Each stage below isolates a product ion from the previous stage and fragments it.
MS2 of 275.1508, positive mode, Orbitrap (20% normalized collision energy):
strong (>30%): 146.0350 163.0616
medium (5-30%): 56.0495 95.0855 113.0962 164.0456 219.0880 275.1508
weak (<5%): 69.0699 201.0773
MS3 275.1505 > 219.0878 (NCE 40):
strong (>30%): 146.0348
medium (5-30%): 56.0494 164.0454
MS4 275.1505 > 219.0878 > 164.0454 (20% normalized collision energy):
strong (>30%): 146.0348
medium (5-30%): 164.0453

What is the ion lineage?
C14H19N4O2+ -(C4H8)-> C10H11N4O2+ -(C3H5N)-> C7H6N3O2+
{"adduct": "[M+H]+", "formula": "C14H18N4O2", "smiles": "CC1(C)CC(NC(=O)c2cnn3cccnc23)CCO1"}
